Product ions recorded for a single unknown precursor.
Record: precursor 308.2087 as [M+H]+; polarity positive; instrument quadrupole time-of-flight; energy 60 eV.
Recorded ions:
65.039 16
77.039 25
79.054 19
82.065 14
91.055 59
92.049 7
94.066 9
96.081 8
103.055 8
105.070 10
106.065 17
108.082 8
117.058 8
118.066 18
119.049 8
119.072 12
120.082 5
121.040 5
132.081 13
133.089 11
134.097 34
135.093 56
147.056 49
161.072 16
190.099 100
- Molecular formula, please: C15H25N5O2
- Propose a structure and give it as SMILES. CCC(C)NC(=O)CN1CCCC(c2cc(C(N)=O)[nH]n2)C1
